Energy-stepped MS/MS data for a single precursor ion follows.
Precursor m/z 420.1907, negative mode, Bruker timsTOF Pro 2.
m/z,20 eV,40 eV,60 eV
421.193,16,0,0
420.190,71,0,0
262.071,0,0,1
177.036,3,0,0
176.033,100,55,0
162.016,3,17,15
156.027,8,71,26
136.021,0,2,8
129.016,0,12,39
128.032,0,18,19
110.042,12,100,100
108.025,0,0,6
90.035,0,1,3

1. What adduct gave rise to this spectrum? [M-H]-
2. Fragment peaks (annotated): 176.033 C7H5F3NO-; 156.027 C7H4F2NO-; 129.016 C6H3F2O-; 128.032 C6H4F2N-
3. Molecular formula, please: C22H26F3N3O2
4. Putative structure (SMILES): CC1CCCN(Cc2ccccc2CNC(=O)Cn2cc(C(F)(F)F)ccc2=O)C1
